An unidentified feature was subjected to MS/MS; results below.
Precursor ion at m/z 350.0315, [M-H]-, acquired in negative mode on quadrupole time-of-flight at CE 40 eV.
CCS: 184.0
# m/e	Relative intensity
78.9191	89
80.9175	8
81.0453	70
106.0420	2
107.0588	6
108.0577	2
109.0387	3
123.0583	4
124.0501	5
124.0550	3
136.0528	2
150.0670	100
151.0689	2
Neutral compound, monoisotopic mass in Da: 351.0383. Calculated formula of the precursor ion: C15H14BrFN3O-. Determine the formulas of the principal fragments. 150.0670 C7H8N3O-, 81.0453 C4H5N2-, 78.9191 Br-. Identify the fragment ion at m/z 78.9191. Br-. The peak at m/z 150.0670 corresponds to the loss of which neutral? C8H6BrF. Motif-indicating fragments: 78.9191 = bromide. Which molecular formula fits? C15H15BrFN3O. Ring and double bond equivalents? 9. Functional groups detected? amide; benzene ring; pyrazole; aryl fluoride; aryl bromide. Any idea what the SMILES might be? Cc1cc(C(=O)NC2CC(c3ccc(F)c(Br)c3)C2)[nH]n1.
